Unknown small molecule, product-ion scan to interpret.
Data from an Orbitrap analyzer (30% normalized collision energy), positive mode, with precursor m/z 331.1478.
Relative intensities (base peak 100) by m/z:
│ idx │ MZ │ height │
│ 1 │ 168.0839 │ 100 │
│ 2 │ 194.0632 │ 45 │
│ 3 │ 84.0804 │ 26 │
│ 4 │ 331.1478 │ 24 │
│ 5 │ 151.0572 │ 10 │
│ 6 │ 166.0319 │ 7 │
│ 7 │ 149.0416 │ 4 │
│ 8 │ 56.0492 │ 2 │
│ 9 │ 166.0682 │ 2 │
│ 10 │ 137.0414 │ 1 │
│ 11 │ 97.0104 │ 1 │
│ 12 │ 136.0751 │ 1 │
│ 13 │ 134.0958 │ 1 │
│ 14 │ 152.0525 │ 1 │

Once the [M+H]+ adduct is accounted for, M = 331.1478 - 1.0073 = 330.1405 Da.
30 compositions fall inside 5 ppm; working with C18H22N2O2S (+1.0 ppm; RDBE 9).
Can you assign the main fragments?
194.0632 C10H12NOS+, loss of C8H11NO
168.0839 C9H14NS+, loss of C9H9NO2
166.0319 C8H8NOS+, loss of C10H15NO
151.0572 C9H11S+, loss of C9H12N2O2
84.0804 C5H10N+, loss of C13H13NO2S; tetrahydropyridinium (piperidine type)
Substructures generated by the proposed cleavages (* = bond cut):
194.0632 *C(=O)N1CCC(c2cccs2)CC1
168.0839 *N1CCC(c2cccs2)CC1
151.0572 *CCC(CC*)c1cccs1
84.0804 *C1CCN(*)CC1
Record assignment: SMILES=C1CC(c2cccs2)CCN1C(=O)Nc1ccc(OCC)cc1; formula=C18H22N2O2S
